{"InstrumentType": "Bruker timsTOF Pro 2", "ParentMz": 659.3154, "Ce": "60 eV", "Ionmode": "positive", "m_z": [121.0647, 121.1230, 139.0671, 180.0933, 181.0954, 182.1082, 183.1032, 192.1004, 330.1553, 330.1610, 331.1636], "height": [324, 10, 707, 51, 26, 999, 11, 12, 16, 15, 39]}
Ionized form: [2M+H]+. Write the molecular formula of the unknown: C18H20FN3O2. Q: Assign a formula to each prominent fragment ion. 182.1082 C9H13FN3+, 180.0933 C9H11FN3+, 139.0671 C7H8FN2+, 121.0647 C8H9O+. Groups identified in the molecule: amide, methoxy, benzene ring, pyridine, piperazine, aryl fluoride. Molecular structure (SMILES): COc1cccc(CC(=O)N2CCN(c3ncccc3F)CC2)c1.
